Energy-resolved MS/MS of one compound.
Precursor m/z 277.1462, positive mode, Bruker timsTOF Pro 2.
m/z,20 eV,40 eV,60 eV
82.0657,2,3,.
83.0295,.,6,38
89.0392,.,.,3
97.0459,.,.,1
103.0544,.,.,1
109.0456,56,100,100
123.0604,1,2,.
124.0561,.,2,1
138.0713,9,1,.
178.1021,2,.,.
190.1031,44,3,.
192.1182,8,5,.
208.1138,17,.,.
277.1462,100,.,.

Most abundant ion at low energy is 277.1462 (C14H18FN4O+); at high energy it is 109.0456 (C7H6F+).
So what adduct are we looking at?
[M+H]+
Fragmentation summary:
208.1138 C12H15FNO+, 190.1031 C12H13FN+, 109.0456 C7H6F+
Q: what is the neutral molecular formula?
C14H17FN4O
Proposed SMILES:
OC1(Cn2ccnn2)CCN(Cc2cccc(F)c2)C1
Molecule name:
1-[(3-fluorophenyl)methyl]-3-[(1H-1,2,3-triazol-1-yl)methyl]pyrrolidin-3-ol
